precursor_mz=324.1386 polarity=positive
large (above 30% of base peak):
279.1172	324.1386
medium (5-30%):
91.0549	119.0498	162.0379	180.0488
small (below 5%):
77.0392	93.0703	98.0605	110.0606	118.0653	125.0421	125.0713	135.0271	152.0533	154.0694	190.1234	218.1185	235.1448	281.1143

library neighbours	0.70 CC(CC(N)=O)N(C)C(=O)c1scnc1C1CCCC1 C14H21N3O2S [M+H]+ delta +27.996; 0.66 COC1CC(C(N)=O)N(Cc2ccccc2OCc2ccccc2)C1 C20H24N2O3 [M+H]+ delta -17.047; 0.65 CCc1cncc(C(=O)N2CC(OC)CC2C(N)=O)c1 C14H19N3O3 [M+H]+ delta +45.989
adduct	[M+H]+
neutral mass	323.1304
candidate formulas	C9H20F3N3O6 (+2.8 ppm), C15H21N3O3S (+3.0 ppm), C8H21F3N5O3P (-6.5 ppm); 42 CHNOPSFCl formulas within 10 ppm
formula	C15H21N3O3S
groups	amide; alcohol; piperidine; thiazole
smiles	NC(=O)C1(O)CCN(C(=O)c2scnc2C2CCCC2)CC1
name	1-(4-cyclopentyl-1,3-thiazole-5-carbonyl)-4-hydroxypiperidine-4-carboxamide
instrument	Bruker timsTOF Pro 2
collision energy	stepped 20/40/60 eV
ccs	175.8
